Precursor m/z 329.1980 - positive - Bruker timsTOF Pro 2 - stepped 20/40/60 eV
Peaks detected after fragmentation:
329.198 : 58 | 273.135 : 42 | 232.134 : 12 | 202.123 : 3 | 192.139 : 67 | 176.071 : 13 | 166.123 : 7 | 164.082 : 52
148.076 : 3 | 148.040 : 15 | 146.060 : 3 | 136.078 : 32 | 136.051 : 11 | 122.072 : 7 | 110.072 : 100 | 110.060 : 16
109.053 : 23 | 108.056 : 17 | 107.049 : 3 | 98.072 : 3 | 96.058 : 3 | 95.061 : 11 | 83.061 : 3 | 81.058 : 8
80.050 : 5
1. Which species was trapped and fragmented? [M+H]+
2. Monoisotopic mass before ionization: 328.1899
3. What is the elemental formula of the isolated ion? C18H25N4O2+
4. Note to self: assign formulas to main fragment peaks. 273.135 C14H17N4O2+; 192.139 C12H18NO+; 176.071 C10H10NO2+; 164.082 C8H10N3O+; 148.040 C8H6NO2+; 110.072 C5H8N3+; 110.060 C6H8NO+; 108.056 C5H6N3+
5. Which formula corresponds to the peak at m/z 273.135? C14H17N4O2+
6. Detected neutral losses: C4H8 (butene) to 273.135
7. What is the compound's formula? C18H24N4O2
8. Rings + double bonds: 9
9. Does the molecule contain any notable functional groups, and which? lactam; aniline nitrogen; benzene ring; pyrazole
10. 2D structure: CC(C)COc1cccc(NC2CCN(c3cnn(C)c3)C2=O)c1
11. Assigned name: 1-(1-methyl-1H-pyrazol-4-yl)-3-{[3-(2-methylpropoxy)phenyl]amino}pyrrolidin-2-one
